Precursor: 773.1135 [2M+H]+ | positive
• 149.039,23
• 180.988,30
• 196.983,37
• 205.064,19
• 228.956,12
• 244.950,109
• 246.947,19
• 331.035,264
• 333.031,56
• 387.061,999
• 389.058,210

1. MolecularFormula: C16H19ClN2O3S2
2. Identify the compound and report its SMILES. CCC(=O)N1CCC(NS(=O)(=O)c2c(C)sc3ccc(Cl)cc23)C1
3. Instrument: Bruker timsTOF Pro 2
4. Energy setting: stepped 20/40/60 eV
5. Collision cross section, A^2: 255.6
